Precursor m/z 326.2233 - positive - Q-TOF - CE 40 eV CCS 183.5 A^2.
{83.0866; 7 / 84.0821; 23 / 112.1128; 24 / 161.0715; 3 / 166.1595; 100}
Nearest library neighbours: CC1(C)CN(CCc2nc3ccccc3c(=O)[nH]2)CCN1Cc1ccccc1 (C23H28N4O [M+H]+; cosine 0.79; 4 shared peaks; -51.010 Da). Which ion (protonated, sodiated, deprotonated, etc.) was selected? [M+H]+. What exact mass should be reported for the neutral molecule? 325.2154. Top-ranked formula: C20H27N3O. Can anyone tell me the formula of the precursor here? C20H28N3O+. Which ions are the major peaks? 166.1595 C11H20N+, 112.1128 C7H14N+, 84.0821 C5H10N+. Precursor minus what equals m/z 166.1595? C9H8N2O. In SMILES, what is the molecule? c1ccc2c(=O)n(C)c(CN(CC3CC3)C3CCCCC3)nc2c1. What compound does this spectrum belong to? 2-{[cyclohexyl(cyclopropylmethyl)amino]methyl}-3-methyl-3,4-dihydroquinazolin-4-one.
